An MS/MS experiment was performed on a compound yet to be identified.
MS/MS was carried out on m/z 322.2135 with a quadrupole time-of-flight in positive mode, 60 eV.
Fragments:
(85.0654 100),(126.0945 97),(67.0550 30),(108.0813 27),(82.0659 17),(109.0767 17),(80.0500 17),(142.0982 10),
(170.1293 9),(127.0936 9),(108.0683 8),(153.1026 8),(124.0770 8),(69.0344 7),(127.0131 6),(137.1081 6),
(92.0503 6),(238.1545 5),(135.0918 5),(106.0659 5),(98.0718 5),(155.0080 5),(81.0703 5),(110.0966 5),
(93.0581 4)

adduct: [M+H]+
formula: C17H27N3O3
name: 4-(5-cyclopropyl-1,2,4-oxadiazol-3-yl)-1-[2-(oxan-2-yloxy)ethyl]piperidine
smiles: C1CCC(OCCN2CCC(c3noc(C4CC4)n3)CC2)OC1
